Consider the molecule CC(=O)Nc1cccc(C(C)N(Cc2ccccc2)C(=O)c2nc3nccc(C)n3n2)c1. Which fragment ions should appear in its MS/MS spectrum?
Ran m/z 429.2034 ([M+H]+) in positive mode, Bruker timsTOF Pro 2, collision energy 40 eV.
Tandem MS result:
91.0550 999 C7H7+
120.0818 149 C8H10N+
162.0922 170 C10H12NO+
268.1203 171 C14H14N5O+
